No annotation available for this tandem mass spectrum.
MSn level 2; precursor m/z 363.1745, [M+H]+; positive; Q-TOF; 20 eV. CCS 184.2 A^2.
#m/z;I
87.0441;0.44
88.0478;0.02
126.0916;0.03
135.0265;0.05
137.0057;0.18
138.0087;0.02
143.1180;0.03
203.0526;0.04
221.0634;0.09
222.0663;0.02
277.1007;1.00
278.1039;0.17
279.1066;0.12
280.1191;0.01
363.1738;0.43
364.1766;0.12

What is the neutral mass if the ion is [M+H]+? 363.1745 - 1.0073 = 362.1672 Da.
A 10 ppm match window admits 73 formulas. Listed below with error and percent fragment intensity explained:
C10H28FN6O3PS +1.9 ppm, 70%
C19H26N2O3S +2.2 ppm, 80%
C11H22N8O6 +2.7 ppm, 72%
C9H24F2N8O3S +3.3 ppm, 70%
C13H27N6O2PS +5.1 ppm, 78%
Selected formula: C19H26N2O3S (error +2.2 ppm, RDBE 8).
Consistent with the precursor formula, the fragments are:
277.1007 C14H17N2O2S+, loss of C5H10O
221.0634 C12H13O2S+, loss of C7H14N2O
203.0526 C12H11OS+, loss of C7H16N2O2
137.0057 C7H5OS+, loss of C12H22N2O2
135.0265 C8H7S+, loss of C11H20N2O3
Match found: C19H26N2O3S / CC(=O)N1CCC(NC(=O)c2ccccc2SCC2CCCO2)CC1
